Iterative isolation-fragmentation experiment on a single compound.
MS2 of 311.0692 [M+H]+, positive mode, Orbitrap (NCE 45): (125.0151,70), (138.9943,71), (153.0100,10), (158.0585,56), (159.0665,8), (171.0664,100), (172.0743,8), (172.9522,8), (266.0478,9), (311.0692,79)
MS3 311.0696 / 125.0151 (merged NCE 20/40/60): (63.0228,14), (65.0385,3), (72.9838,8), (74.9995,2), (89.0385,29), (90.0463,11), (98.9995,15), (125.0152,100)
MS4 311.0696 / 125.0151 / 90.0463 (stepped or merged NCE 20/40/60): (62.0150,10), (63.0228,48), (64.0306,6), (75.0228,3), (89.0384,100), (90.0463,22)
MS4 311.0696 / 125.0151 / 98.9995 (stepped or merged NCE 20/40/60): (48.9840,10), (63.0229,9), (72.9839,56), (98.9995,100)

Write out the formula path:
C16H12ClN4O+, minus C9H6N4O gives C7H6Cl+, minus Cl gives C7H6+
C16H12ClN4O+, minus C9H6N4O gives C7H6Cl+, minus C2H2 gives C5H4Cl+
Question: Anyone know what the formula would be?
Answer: C16H11ClN4O
Question: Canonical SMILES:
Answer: O=C(Cn1c2ccccc2n2ncnc12)c1ccc(Cl)cc1
